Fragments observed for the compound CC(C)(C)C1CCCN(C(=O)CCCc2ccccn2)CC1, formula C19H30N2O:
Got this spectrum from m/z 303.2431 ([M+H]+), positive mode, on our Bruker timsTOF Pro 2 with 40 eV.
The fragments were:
strong (>30%): 120.0810 [C8H10N+] 148.0762 [C9H10NO+]
medium (5-30%): 156.1753 [C10H22N+]
weak (<5%): 92.0497 [C6H6N+]
CCS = 179.2
